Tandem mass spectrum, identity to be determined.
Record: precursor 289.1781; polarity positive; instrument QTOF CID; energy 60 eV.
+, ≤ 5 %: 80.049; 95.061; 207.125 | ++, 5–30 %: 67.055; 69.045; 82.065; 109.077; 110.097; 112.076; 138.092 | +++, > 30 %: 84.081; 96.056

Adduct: [M+H]+
Deduce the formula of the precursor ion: C14H21N6O+
Which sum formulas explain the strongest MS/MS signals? 138.092 C8H12NO+, 110.097 C7H12N+, 96.056 C4H6N3+, 84.081 C5H10N+, 82.065 C5H8N+
Which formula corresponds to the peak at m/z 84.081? C5H10N+
Proposed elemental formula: C14H20N6O
Candidate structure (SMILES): Cc1cnn(CC2CCCN2C(=O)C(C)n2cncn2)c1
